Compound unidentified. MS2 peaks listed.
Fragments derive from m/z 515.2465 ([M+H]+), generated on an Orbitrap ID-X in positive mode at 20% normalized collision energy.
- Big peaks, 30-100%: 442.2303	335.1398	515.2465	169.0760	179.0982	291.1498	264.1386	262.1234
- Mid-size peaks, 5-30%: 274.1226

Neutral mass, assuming [M+H]+: 515.2465 - 1.0073 = 514.2392 Da.
Elemental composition C30H31FN4O3 (+2.3 ppm, RDBE 17), picked from 142 formulas within 5 ppm.
Annotated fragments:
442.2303 C28H29FN3O+, loss of C2H3NO2
335.1398 C20H19N2O3+, loss of C10H13FN2
264.1386 C18H18NO+, loss of C12H14FN3O2
179.0982 C10H12FN2+, loss of C20H20N2O3
169.0760 C11H9N2+, loss of C19H23FN2O3
What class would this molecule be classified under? Harmala alkaloids
Matched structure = trans-Ned 19, C30H31FN4O3, c1cc(OC)c(CN2CCN(c3ccccc3F)CC2)cc1C1NC(C(=O)O)Cc2c1[nH]c1ccccc21
